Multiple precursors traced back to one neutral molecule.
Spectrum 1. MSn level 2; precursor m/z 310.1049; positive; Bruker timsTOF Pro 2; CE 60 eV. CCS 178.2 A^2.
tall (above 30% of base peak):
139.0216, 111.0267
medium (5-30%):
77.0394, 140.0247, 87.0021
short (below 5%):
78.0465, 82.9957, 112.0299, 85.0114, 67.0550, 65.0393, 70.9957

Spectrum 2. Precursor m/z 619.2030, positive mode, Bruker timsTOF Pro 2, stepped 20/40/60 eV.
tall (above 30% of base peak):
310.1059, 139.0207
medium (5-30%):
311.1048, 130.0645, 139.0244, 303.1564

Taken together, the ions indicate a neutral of 309.0976 from 310.1049 as [M+H]+, 309.0979 from 619.2030 as [2M+H]+.
Formula	C14H19N3OS2
Fragments	from the [2M+H]+ precursor, 310.1059 C14H20N3OS2+; 139.0207 C7H7OS+
Smiles	Cc1scc(C(=O)NCc2nnc(C(C)(C)C)s2)c1C
